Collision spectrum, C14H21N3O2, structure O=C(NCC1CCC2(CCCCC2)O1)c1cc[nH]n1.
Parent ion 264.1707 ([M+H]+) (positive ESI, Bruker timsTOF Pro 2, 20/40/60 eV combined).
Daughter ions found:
[95.0245,100%] C4H3N2O+
[246.1605,40%] C14H20N3O+
[135.1173,34%] C10H15+
[264.1710,31%] C14H22N3O2+
[112.0511,24%] C4H6N3O+
[124.0510,15%] C5H6N3O+
[93.0705,13%] C7H9+
[150.0667,9%] C7H8N3O+
[77.0392,9%] C6H5+
[79.0548,9%] C6H7+
[107.0860,7%] C8H11+
[91.0547,7%] C7H7+
[67.0549,5%] C5H7+
[81.0705,5%] C6H9+
[152.0822,3%] C7H10N3O+
[138.0667,2%] C6H8N3O+
CCS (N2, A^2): 162.5
